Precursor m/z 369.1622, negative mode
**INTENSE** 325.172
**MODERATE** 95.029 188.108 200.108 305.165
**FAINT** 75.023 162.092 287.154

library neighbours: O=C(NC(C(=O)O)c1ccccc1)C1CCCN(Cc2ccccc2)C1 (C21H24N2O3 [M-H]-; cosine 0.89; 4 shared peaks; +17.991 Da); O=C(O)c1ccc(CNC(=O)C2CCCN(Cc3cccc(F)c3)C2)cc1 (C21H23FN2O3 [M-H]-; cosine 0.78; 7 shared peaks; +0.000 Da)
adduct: [M-H]-
formula: C21H23FN2O3
smiles: O=C(NC(C(=O)O)c1ccccc1)C1CCCN(Cc2cccc(F)c2)C1
instrument: Bruker timsTOF Pro 2
collision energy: stepped 20/40/60 eV
ccs: 210.6
